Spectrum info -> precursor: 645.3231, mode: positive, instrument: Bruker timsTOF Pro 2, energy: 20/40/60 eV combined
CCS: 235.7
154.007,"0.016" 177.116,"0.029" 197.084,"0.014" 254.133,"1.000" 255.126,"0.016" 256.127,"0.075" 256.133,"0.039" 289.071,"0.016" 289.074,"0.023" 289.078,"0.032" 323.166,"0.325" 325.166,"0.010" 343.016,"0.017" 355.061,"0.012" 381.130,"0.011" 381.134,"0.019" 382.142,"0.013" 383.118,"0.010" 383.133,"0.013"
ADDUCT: [2M+H]+
FORMULA: C14H22N6OS
PRECURSOR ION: C28H45N12O2S2+
FRAGMENTS: 323.166 C14H23N6OS+, 254.133 C12H20N3OS+
SMILES: CCCc1nc(NC(=O)N(C)CCn2cnnc2)sc1CC
NAME: 3-(5-ethyl-4-propyl-1,3-thiazol-2-yl)-1-methyl-1-[2-(4H-1,2,4-triazol-4-yl)ethyl]urea
